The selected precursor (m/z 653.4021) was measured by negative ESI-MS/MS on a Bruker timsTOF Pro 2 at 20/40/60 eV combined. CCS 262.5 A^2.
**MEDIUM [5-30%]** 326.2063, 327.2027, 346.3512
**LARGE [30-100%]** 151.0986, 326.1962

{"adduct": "[2M-H]-", "neutral_mass": "327.2059", "formula": "C18H25N5O", "fragments": "326.1962 C18H24N5O-; 151.0986 C7H11N4-", "smiles": "Cc1cc(C)c(CNC(=O)N2CCC(c3nnc[nH]3)CC2)c(C)c1", "name": "4-(4H-1,2,4-triazol-3-yl)-N-[(2,4,6-trimethylphenyl)methyl]piperidine-1-carboxamide"}
